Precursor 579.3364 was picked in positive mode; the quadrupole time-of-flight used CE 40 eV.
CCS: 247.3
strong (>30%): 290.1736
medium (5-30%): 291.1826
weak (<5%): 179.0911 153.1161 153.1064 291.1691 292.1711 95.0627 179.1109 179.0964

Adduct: [2M+H]+
Formula: C13H19N7O
Precursor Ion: C26H39N14O2+
Fragments: 290.1736 C13H20N7O+, 179.0911 C8H11N4O+
Groups: tertiary amine, urea, pyrazole
Smiles: CN1CCn2nc(NC(=O)NCCc3cn[nH]c3)cc2C1
